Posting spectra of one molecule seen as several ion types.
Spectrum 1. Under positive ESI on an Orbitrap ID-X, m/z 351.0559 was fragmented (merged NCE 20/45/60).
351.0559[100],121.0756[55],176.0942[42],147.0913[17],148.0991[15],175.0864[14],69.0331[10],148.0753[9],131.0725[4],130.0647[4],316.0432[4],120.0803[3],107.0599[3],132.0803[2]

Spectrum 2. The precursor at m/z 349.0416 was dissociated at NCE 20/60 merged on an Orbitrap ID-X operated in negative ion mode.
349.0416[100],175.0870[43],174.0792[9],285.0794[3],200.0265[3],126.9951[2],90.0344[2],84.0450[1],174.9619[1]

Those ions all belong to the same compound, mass 350.0486 from 351.0559 as [M+H]+; 350.0489 from 349.0416 as [M-H]-.
Deduce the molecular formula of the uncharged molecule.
C16H15ClN2O3S
Interpreted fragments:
from the [M-H]- precursor, 175.0870 C10H11N2O-, 174.0792 C10H10N2O-
Predicted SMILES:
O=C1CCCN1c1cccc(NS(=O)(=O)c2cccc(Cl)c2)c1
